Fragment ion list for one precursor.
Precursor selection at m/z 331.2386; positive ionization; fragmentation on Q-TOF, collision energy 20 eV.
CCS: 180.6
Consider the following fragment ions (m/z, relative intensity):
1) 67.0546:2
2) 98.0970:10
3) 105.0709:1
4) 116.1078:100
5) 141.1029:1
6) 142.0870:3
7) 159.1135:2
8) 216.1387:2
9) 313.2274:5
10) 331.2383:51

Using [M+H]+, the arithmetic 331.2386 - 1.0073 gives 330.2313 Da for M.
10 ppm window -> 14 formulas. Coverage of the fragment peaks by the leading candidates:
C17H31FN2O3 -1.7 ppm, 99%
C20H30N2O2 +1.8 ppm, 100%
C10H28F2N8O2 +3.0 ppm, 86%
C13H27FN8O +6.5 ppm, 100%
C17H34N2O2S -8.4 ppm, 93%
Coverage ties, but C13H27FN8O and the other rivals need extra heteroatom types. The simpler C20H30N2O2 is right (+1.8 ppm; RDBE 7).
With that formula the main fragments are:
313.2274 C20H29N2O+, loss of water (H2O)
116.1078 C6H14NO+, loss of C14H17NO
98.0970 C6H12N+, loss of C14H19NO2
Interpreted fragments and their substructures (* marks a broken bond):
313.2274 *C1CC(CN(C)C(=O)NCC2(c3cccc(C)c3)CCCC2)C1
116.1078 *N(C)CC1CC(O)C1
Conclusion: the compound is Cc1cccc(C2(CNC(=O)N(C)CC3CC(O)C3)CCCC2)c1, formula C20H30N2O2.
